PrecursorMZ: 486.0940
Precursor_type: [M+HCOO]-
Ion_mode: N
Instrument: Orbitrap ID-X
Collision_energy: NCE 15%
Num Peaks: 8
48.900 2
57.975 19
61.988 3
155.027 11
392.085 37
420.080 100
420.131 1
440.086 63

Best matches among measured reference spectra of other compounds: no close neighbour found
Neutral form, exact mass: 441.0959
Based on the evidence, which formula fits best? C22H17F2N3O3S
What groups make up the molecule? amide, benzene ring, thiazole, pyrimidine, aryl fluoride
Annotation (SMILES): Cc1nc2scc(-c3cccc(NC(=O)COc4ccc(F)cc4F)c3)n2c(=O)c1C
